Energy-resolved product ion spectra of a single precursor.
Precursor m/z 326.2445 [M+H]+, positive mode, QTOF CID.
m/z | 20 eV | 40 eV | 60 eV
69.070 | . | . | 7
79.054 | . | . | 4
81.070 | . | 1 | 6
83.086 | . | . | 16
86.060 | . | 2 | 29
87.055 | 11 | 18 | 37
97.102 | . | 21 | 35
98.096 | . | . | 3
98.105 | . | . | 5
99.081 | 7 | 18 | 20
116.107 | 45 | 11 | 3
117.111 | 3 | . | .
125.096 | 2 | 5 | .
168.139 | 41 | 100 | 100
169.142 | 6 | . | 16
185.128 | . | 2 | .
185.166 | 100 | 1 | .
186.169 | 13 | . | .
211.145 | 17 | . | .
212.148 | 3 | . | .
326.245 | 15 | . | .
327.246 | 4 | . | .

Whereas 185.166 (C10H21N2O+) is the most intense fragment under gentle conditions, 168.139 (C10H18NO+) prevails under harsh ones.
Which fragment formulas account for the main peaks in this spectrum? 211.145 C11H19N2O2+; 185.166 C10H21N2O+; 168.139 C10H18NO+; 116.107 C6H14NO+; 99.081 C6H11O+; 97.102 C7H13+; 87.055 C3H7N2O+; 86.060 C4H8NO+. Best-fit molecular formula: C17H31N3O3. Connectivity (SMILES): CC(NC(=O)NCCNC(=O)CC1CCCCC1)C1CCCO1.
